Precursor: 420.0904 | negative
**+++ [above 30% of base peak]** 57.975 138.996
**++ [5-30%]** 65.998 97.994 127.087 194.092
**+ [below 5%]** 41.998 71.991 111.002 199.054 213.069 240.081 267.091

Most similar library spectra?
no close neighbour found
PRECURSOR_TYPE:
[M-H]-
Best-fit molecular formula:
C18H20ClN5O3S
List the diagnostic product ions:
41.998 = cyanate
Suggested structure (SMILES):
NC(=O)C1CCN(C(=O)Cc2csc(NC(=O)Nc3ccc(Cl)cc3)n2)CC1
What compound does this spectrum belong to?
1-[2-(2-{[(4-CHLOROPHENYL)CARBAMOYL]AMINO}-1,3-THIAZOL-4-YL)ACETYL]PIPERIDINE-4-CARBOXAMIDE
MS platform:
Orbitrap ID-X
Which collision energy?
NCE 60
